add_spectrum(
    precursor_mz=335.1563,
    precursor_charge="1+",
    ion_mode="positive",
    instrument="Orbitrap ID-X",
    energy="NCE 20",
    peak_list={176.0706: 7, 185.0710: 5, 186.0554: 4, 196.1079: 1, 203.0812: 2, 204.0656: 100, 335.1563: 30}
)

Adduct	[M+H]+
Formula	C18H20F2N2O2
Fragments	186.0554 C11H8NO2+, 185.0710 C11H9N2O+
Smiles	Cc1c(C(=O)NC2CCC(C(F)F)CC2)[nH]c(=O)c2ccccc12
